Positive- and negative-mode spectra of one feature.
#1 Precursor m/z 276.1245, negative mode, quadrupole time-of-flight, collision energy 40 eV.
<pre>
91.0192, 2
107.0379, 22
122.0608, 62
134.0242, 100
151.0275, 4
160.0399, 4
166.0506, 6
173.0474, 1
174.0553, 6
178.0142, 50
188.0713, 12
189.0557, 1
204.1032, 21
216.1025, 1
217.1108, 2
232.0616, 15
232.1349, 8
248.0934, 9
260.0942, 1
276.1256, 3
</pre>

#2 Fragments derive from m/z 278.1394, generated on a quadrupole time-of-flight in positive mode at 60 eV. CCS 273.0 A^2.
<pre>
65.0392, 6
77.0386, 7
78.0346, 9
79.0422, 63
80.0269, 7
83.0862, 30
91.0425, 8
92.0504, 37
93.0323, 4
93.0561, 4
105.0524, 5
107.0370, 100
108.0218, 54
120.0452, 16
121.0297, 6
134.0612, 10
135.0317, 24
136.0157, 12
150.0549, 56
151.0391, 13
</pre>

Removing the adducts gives 277.1318 from 276.1245 as [M-H]-, 277.1321 from 278.1394 as [M+H]+.
1. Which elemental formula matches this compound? C15H19NO4
2. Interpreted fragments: from the [M+H]+ precursor, 150.0549 C8H8NO2+; 108.0218 C6H4O2+; 107.0370 C6H5NO+; 92.0504 C6H6N+; 79.0422 C5H5N+
3. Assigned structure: CCC1(C(=O)Nc2ccc(C(=O)O)c(OC)c2)CCC1
